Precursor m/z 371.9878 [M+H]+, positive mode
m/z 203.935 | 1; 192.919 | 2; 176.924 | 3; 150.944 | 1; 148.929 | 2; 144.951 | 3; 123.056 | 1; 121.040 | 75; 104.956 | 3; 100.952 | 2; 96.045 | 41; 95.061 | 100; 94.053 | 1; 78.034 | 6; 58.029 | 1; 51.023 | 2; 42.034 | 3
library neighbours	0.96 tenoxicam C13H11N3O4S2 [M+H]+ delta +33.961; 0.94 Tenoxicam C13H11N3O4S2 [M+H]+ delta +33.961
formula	C13H10ClN3O4S2
precursor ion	C13H11ClN3O4S2+
fragments	176.924 C5H2ClOS2+; 121.040 C6H5N2O+; 95.061 C5H7N2+; 78.034 C5H4N+; 42.034 C2H4N+
smiles	CN1C(C(=O)Nc2ccccn2)=C(O)c2sc(Cl)cc2S1(=O)=O
name	Lornoxicam
instrument	Orbitrap ID-X
collision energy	NCE 60%
